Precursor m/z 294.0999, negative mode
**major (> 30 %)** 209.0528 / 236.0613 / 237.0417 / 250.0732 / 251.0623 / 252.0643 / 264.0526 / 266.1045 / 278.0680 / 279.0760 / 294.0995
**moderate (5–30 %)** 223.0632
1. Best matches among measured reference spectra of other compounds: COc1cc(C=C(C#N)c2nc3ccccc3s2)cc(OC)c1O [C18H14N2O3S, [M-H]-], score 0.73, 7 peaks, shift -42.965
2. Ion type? [M-H]-
3. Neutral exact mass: 295.1069
4. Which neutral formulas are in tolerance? C15H13N5O2 (+0.9 ppm), C11H18FNO7 (+1.5 ppm), C7H18ClN9S (-7.7 ppm); 30 CHNOPSFCl formulas within 10 ppm
5. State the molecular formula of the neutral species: C15H13N5O2
6. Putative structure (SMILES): Cc1noc2ncnc(Nc3ccc4c(c3)CC(=O)N4C)c12
7. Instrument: Bruker timsTOF Pro 2
8. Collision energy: 40 eV
9. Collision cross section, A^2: 171.3
